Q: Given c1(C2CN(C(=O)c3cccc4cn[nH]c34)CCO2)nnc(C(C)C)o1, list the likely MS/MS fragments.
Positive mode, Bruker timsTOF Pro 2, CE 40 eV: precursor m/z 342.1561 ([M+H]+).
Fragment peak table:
Mz = { 90.035, 117.046, 145.040 };
I = { 5, 14, 100 };
annotation = ["", "C7H5N2+", "C8H5N2O+"]
